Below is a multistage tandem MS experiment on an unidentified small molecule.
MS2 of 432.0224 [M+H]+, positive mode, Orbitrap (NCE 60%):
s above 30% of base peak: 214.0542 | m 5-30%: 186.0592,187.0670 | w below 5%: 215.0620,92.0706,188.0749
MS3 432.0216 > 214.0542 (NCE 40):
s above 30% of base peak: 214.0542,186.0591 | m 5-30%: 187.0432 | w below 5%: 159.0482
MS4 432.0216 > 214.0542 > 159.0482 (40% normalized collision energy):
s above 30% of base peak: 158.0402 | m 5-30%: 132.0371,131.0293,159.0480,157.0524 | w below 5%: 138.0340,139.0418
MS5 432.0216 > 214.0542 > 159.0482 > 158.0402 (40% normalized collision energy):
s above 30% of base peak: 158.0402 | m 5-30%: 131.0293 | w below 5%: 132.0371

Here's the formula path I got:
C15H16FIN3O3+ -(C3H9INO2)-> C12H7FN2O+ -(C2HNO)-> C10H6FN+ -(H)-> C10H5FN+
1. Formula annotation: C15H15FIN3O3
2. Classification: Organoheterocyclic compounds > Pyridines and derivatives > Pyridinecarboxylic acids and derivatives
3. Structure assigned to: Pimasertib
4. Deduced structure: O=C(NCC(O)CO)c1ccncc1Nc1ccc(I)cc1F
